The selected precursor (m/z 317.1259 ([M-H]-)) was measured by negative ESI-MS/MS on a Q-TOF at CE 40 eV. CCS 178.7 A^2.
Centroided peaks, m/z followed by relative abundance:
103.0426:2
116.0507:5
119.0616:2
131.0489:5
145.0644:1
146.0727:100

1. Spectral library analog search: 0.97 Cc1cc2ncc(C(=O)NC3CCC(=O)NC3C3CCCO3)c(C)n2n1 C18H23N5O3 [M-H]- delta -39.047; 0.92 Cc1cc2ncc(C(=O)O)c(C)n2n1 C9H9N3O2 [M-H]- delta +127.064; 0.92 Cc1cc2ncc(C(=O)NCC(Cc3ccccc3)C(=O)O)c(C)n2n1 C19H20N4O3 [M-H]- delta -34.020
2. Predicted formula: C15H18N4O4
3. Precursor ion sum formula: C15H17N4O4-
4. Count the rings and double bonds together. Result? 9
5. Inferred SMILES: COC1(C(=O)O)CCN(C(=O)c2cnc3cc(C)nn3c2C)C1
